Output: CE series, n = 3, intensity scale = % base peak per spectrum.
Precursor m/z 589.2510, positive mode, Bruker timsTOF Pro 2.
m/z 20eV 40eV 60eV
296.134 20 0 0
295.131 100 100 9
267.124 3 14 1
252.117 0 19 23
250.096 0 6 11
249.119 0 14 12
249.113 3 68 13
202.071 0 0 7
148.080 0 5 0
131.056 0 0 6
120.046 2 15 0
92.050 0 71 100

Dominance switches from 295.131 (C15H15N6O+) to 92.050 (C6H6N+) across the collision energy range.
Precursor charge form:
[2M+H]+
What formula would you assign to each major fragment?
295.131 C15H15N6O+; 120.046 C7H6NO+; 92.050 C6H6N+
Provide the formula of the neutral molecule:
C15H14N6O
In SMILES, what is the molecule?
Cc1cccc(C(=O)Nc2cccc(-n3nnnc3C)c2)n1
